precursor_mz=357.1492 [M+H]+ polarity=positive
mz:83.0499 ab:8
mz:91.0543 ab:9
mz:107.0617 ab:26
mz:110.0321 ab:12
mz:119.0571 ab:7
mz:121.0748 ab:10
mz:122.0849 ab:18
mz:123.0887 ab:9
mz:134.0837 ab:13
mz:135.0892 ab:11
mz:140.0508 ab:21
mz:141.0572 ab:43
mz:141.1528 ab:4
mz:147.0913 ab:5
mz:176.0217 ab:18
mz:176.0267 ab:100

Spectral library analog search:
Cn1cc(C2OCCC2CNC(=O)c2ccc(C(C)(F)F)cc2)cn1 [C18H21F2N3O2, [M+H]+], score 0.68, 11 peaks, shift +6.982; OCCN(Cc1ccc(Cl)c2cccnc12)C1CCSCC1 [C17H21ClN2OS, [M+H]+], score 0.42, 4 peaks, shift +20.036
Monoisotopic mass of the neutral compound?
356.1404
What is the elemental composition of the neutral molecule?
C19H21ClN4O
Assign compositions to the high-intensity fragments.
147.0913 C9H11N2+, 141.0572 C10H7N+, 135.0892 C8H11N2+, 134.0837 C8H10N2+, 121.0748 C7H9N2+, 91.0543 C7H7+, 83.0499 C5H7O+
Anyone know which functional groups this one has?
secondary amine, benzene ring, pyridine, imidazole, aryl chloride
2D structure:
Cn1ccnc1C1OCCC1CNCc1cc(Cl)cc2cccnc12
MS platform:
Bruker timsTOF Pro 2
Which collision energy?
60 eV
Collision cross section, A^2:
184.8
